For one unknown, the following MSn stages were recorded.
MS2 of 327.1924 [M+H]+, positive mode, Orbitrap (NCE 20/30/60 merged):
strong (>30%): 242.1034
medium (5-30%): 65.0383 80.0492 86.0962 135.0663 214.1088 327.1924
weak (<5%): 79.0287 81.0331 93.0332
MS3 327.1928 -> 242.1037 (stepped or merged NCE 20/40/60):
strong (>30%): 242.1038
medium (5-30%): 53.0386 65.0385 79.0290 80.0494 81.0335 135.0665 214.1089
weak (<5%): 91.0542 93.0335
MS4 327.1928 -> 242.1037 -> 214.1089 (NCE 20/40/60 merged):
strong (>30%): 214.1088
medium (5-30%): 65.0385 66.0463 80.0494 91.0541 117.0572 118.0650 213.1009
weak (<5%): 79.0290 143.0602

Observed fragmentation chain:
C17H23N6O+ -(C5H11N)-> C12H12N5O+ -(CO)-> C11H12N5+
- From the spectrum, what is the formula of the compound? C17H22N6O
- Putative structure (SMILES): c1cc(NCC(c2ccco2)N2CCCCC2)nn2c(C)nnc12
